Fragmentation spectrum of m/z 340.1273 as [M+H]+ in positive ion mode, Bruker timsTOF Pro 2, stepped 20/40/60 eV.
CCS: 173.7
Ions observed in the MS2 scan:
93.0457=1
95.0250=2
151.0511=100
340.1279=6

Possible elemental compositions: C19H18FN3S (-1.5 ppm), C16H16F3N3O2 (+1.7 ppm), C12H23FN3O3PS (+5.4 ppm); 64 CHNOPSFCl formulas within 10 ppm. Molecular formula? C16H16F3N3O2. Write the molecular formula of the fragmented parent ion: C16H17F3N3O2+. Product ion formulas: 151.0511 C7H7N2O2+. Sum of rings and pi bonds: 9. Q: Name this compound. N-ethyl-N-[4-(trifluoromethyl)phenyl]-5H,6H,7H-pyrazolo[3,2-b][1,3]oxazine-2-carboxamide. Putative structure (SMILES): c1cc(C(F)(F)F)ccc1N(CC)C(=O)c1cc2n(n1)CCCO2.
